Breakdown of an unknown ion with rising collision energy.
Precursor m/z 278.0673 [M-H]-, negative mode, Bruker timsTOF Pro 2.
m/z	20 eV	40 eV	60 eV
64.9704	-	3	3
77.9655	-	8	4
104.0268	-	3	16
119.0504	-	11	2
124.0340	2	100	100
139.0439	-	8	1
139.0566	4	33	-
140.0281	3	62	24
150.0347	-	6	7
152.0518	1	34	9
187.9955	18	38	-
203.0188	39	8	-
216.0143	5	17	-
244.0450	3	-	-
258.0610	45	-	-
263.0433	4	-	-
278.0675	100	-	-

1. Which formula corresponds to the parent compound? C11H15F2NO3S
2. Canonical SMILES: COc1ccc(S(=O)(=O)NCCCF)c(C)c1F
3. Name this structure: 3-fluoro-N-(3-fluoropropyl)-4-methoxy-2-methylbenzene-1-sulfonamide
